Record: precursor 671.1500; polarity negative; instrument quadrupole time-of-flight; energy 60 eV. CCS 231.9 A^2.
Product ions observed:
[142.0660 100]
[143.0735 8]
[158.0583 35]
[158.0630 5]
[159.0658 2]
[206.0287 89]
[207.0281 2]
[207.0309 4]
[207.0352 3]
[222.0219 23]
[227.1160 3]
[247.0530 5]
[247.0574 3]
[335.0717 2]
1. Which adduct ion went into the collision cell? [2M-H]-
2. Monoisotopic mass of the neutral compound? 336.0780
3. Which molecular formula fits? C15H16N2O5S
4. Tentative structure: Cc1ccc2ncccc2c1S(=O)(=O)N1CCOCC1C(=O)O
5. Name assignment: 4-[(6-methylquinolin-5-yl)sulfonyl]morpholine-3-carboxylic acid
